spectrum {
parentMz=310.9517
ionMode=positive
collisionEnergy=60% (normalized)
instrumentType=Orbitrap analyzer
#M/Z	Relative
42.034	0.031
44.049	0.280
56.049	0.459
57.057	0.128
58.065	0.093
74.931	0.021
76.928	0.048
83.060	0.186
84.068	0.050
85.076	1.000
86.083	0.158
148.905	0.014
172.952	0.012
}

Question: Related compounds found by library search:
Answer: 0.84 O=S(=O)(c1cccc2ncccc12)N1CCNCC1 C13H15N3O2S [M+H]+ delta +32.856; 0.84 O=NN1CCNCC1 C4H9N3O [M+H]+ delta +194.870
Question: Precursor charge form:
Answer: [M+H]+
Question: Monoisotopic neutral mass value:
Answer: 309.9445
Question: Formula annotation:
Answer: C8H11BrN2O2S2
Question: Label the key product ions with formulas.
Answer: 86.083 C4H10N2+, 85.076 C4H9N2+, 83.060 C4H7N2+, 56.049 C3H6N+, 44.049 C2H6N+
Question: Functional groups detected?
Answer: secondary amine; sulfonamide; piperazine; thiophene; aryl bromide
Question: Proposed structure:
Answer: O=S(=O)(c1ccc(Br)s1)N1CCNCC1
